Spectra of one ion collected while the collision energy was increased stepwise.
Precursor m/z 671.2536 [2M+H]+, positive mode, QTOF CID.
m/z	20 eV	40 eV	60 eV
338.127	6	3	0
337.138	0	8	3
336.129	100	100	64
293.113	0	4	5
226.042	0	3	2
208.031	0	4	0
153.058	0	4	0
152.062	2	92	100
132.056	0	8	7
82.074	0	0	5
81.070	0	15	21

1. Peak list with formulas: 336.129 C15H19FN5OS+; 81.070 C6H9+
2. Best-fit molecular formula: C15H18FN5OS
3. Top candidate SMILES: O=C(CSCC1CCCC1)Nc1cc(-n2cnnn2)ccc1F
4. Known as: 2-[(cyclopentylmethyl)sulfanyl]-N-[2-fluoro-5-(1H-1,2,3,4-tetrazol-1-yl)phenyl]acetamide
